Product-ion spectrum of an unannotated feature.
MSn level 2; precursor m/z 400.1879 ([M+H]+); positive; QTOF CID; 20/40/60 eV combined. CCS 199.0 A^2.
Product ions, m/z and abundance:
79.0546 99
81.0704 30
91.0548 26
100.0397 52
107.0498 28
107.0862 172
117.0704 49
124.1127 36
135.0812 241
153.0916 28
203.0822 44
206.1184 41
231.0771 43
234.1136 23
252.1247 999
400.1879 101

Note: [M+H]+ assumed; M = 400.1879 - 1.0073 = 399.1806 Da.
Candidates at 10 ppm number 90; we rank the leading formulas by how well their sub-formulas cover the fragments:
C14H25N9O3S +1.3 ppm, 100%
C21H25N3O5 +3.0 ppm, 100%
C19H27F2N3O2S +3.6 ppm, 100%
C19H22FN7O2 -3.2 ppm, 99%
C20H26N5O2P -4.5 ppm, 99%
Tie-break: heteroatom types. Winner C21H25N3O5 (+3.0 ppm, RDBE 11); runner-up C14H25N9O3S needs more element kinds.
Proposed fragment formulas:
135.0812 C9H11O+, loss of C12H15N3O4
117.0704 C9H9+, loss of C12H17N3O5
107.0862 C8H11+, loss of C13H15N3O5
100.0397 C4H6NO2+, loss of C17H20N2O3
79.0546 C6H7+, loss of C15H19N3O5
Pretty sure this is 1-{3-[3-(4-methoxyphenyl)-1,2,4-oxadiazol-5-yl]propanoyl}-octahydro-1H-indole-2-carboxylic acid, C21H25N3O5, SMILES c1cc(-c2noc(CCC(=O)N3C(C(=O)O)CC4CCCCC43)n2)ccc1OC.
